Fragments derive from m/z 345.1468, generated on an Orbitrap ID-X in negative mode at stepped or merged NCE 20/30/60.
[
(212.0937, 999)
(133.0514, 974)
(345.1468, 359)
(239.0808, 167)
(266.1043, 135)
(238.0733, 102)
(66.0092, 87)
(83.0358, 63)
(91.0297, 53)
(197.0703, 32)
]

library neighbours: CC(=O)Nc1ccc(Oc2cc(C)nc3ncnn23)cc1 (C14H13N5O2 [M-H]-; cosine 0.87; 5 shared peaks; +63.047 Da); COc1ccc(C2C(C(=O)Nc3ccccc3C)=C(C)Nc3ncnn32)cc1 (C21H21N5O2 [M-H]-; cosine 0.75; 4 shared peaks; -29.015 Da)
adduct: [M-H]-
neutral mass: 346.1542
candidate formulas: C19H18N6O (-0.4 ppm), C11H20ClFN10 (-1.2 ppm), C18H28ClFOS (+2.1 ppm), C18H31ClS2 (-4.3 ppm), C18H22F4O2 (-4.4 ppm); 33 CHNOPSFCl formulas within 5 ppm
formula: C19H18N6O
fragments: 239.0808 C12H9N5O-; 212.0937 C11H10N5-; 133.0514 C6H5N4-
smiles: CC1=C(C(=O)Nc2ccccc2C)C(c2cccnc2)n2ncnc2N1
